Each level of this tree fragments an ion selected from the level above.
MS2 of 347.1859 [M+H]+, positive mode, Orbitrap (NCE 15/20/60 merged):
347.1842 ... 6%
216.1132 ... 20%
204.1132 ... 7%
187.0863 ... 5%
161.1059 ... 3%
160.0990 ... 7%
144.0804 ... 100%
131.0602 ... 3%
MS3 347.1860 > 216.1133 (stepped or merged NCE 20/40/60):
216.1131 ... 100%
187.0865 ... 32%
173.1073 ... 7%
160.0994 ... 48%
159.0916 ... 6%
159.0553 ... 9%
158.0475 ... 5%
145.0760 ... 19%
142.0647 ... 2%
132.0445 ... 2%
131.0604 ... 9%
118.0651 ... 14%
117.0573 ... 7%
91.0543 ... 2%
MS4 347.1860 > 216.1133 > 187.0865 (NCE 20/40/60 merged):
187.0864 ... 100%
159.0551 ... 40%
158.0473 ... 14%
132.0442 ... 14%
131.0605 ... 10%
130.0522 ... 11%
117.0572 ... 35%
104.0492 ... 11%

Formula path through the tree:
C21H23N4O+ -(C9H9N)-> C12H14N3O+ -(CH3N)-> C11H11N2O+
{"formula": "C21H22N4O", "smiles": "CCn1cc(NC(=O)NCc2ccc3[nH]c(C)cc3c2)c2ccccc21"}
